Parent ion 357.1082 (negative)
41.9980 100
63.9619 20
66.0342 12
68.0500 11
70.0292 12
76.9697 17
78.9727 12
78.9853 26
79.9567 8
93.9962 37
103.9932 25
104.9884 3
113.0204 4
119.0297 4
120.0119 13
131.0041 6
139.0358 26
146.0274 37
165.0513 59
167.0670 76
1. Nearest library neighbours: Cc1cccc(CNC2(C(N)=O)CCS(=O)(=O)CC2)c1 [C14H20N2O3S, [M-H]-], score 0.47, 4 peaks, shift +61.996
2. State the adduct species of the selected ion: [M-H]-
3. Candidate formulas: C16H20F2N2O3S (-2.2 ppm), C18H18N2O6 (-2.8 ppm), C14H15ClN10 (-4.2 ppm); 48 CHNOPSFCl formulas within 5 ppm
4. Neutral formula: C16H20F2N2O3S
5. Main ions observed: 167.0670 C10H9F2-; 165.0513 C10H7F2-; 146.0274 C5H8NO2S-; 139.0358 C8H5F2-; 103.9932 C3H4O2S-; 93.9962 CH4NO2S-; 78.9853 CH3O2S-; 41.9980 CNO-
6. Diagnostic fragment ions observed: 41.9980 = cyanate
7. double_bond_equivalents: 7
8. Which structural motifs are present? amide; sulfonamide; benzene ring; aryl fluoride
9. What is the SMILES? CC1(c2ccc(F)c(F)c2)CC1C(=O)NC1CC(NS(C)(=O)=O)C1
10. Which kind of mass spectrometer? Orbitrap ID-X
11. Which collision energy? 60% (normalized)
